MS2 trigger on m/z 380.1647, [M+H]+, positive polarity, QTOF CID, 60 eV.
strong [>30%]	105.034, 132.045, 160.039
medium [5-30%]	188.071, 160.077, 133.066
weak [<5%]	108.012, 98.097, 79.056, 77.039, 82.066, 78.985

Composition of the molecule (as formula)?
C18H25N3O4S
Translate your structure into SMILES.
CCOc1ccc2cc(C(=O)N3CCC(CNS(C)(=O)=O)CC3)[nH]c2c1
